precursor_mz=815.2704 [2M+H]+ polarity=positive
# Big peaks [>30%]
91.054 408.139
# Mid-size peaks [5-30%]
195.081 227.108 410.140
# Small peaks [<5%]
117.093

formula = C22H21N3O3S
fragments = 195.081 C14H11O+; 91.054 C7H7+
groups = amide; methoxy; benzene ring; imidazole; thiazole
smiles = n1c(CC(=O)NCc2ccc(OCc3ccccc3)c(OC)c2)cn2ccsc12
instrument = Bruker timsTOF Pro 2
collision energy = stepped 20/40/60 eV
ccs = 271.1
